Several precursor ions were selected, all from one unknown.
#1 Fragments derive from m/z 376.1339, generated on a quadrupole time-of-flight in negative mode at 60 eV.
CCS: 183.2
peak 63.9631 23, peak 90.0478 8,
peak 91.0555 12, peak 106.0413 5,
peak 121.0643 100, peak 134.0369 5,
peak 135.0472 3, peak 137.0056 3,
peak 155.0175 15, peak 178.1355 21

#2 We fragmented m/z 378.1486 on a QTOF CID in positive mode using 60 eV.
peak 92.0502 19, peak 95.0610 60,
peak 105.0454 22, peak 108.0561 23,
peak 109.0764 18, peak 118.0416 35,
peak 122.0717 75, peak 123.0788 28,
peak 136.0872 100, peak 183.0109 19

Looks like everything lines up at 377.1412 from 376.1339 as [M-H]-; 377.1413 from 378.1486 as [M+H]+ neutral.
Q: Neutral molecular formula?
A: C18H23N3O4S
Q: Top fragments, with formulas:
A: from the [M+H]+ precursor, 136.0872 C7H10N3+, 122.0717 C6H8N3+, 118.0416 C6H4N3+, 105.0454 C6H5N2+, 92.0502 C6H6N+
Q: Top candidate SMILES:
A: Cc1ccc(C(=O)O)cc1S(=O)(=O)Nc1cnn(CC(C)C)c1C1CC1
